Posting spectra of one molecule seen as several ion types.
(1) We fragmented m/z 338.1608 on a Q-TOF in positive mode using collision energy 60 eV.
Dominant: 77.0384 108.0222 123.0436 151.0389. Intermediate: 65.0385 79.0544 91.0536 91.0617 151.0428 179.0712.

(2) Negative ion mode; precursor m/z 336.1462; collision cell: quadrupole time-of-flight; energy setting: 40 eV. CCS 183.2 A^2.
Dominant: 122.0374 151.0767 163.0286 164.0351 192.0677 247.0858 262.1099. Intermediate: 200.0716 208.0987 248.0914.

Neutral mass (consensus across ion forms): 337.1535 from 338.1608 as [M+H]+, 337.1535 from 336.1462 as [M-H]-
FORMULA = C17H23NO6
FRAGMENTS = from the [M+H]+ precursor, 151.0389 C8H7O3+; 123.0436 C7H7O2+; 108.0222 C6H4O2+; 91.0536 C7H7+; 77.0384 C6H5+
SMILES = CCOc1cc(C(=O)N(CC(=O)O)C2CCOCC2)ccc1OC
NAME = 2-[1-(3-ethoxy-4-methoxyphenyl)-N-(oxan-4-yl)formamido]acetic acid
